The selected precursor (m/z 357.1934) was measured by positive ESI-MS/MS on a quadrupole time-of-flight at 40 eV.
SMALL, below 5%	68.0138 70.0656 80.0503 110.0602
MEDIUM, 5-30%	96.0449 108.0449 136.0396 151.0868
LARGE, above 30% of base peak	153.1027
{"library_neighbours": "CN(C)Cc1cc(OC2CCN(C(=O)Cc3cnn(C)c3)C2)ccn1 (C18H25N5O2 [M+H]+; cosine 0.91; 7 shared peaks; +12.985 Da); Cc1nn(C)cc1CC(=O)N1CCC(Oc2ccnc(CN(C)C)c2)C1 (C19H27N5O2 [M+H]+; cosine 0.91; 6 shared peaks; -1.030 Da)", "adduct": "[M+H]+", "candidate_formulas": "C16H33FO3S2 (+1.7 ppm), C19H24N4O3 (+3.6 ppm), C13H29ClN4O5 (+9.8 ppm); 49 CHNOPSFCl formulas within 10 ppm", "formula": "C19H24N4O3", "fragments": "153.1027 C8H13N2O+; 151.0868 C8H11N2O+; 136.0396 C7H6NO2+; 108.0449 C6H6NO+; 96.0449 C5H6NO+", "groups": "amide, tertiary amine, pyridine, pyrrolidine", "smiles": "CN(C)Cc1cc(OC2CCN(C(=O)c3conc3C3CC3)C2)ccn1"}
